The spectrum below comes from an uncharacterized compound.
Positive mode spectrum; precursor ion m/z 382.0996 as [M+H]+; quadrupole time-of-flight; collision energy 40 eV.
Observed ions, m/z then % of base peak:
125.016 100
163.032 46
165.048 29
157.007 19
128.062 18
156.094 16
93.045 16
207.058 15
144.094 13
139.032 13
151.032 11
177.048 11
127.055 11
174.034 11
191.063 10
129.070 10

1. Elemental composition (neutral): C17H20ClN3O3S
2. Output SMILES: n1cccc(S(N)(=O)=O)c1NCC1(c2cccc(Cl)c2)CCOCC1
